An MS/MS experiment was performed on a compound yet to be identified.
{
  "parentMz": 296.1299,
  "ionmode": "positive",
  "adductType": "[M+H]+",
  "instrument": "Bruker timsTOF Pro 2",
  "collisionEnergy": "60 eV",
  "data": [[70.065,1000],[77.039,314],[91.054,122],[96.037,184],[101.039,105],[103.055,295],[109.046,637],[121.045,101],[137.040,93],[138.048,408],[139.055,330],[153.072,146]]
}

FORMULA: C15H18FNO4
SMILES: COc1cccc(CCC(=O)N2CCCC2C(=O)O)c1F
